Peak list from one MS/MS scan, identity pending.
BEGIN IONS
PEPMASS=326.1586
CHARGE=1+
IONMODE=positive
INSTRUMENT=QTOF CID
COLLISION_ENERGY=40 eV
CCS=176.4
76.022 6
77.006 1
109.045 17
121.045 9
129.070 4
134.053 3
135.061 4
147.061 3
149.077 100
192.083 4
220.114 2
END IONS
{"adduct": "[M+H]+", "formula": "C17H24FNO2S", "smiles": "CC(C)(C)S(=O)CCNC(=O)C1(c2cccc(F)c2)CCC1"}
